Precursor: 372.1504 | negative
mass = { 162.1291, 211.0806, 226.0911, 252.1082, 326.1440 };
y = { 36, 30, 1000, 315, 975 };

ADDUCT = [M+HCOO]-
FORMULA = C16H25NO4S
GROUPS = alcohol; sulfonamide; benzene ring
SMILES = Cc1ccc(C(C)(C)C)cc1S(=O)(=O)NC1CC(O)C(O)C1
INSTRUMENT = Bruker timsTOF Pro 2
COLLISION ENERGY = 40 eV
CCS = 186.4
